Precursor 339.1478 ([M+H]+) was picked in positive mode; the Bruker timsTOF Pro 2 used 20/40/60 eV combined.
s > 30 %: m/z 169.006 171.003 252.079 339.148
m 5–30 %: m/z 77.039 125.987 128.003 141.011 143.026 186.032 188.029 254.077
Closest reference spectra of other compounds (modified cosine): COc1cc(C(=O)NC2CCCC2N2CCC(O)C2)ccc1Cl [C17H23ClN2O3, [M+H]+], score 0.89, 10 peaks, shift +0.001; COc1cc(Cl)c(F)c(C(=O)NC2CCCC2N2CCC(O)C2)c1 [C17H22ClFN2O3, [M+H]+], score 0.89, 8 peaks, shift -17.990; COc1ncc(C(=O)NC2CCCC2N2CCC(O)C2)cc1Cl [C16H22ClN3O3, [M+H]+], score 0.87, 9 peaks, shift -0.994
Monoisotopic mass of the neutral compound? 338.1397
Formulas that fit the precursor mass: C17H23ClN2O3 (+2.4 ppm), C21H23O2P (-9.0 ppm), C15H22ClF3N2O (+9.6 ppm); 54 CHNOPSFCl formulas within 10 ppm
Q: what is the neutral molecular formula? C17H23ClN2O3
Can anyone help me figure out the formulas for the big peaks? 252.079 C13H15ClNO2+, 186.032 C8H9ClNO2+, 169.006 C8H6ClO2+, 143.026 C7H8ClO+, 141.011 C7H6ClO+, 128.003 C6H5ClO+, 125.987 C6H3ClO+, 77.039 C6H5+
Any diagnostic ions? 77.039 = phenyl
Structure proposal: COc1ccc(C(=O)NC2CCCC2N2CCC(O)C2)cc1Cl
Best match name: 3-chloro-N-[(1R,2S)-2-(3-hydroxypyrrolidin-1-yl)cyclopentyl]-4-methoxybenzamide
